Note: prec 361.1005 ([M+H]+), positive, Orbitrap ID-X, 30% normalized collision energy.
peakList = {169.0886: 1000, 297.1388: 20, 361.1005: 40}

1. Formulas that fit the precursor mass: C21H16N2O2S (-0.1 ppm), C12H20Cl2F2N4O2 (+0.2 ppm), C11H25N2O5PS2 (-2.9 ppm), C12H16N4O9 (+4.2 ppm), C23H17ClO2 (+4.2 ppm); 63 CHNOPSFCl formulas within 5 ppm
2. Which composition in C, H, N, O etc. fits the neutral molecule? C21H16N2O2S
3. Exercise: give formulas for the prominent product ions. 169.0886 C12H11N+
4. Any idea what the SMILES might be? c1(-c2ccccc2)ccc(NS(=O)(=O)c2cccc3cccnc23)cc1
5. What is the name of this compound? N-(biphenyl-4-yl)quinoline-8-sulfonamide
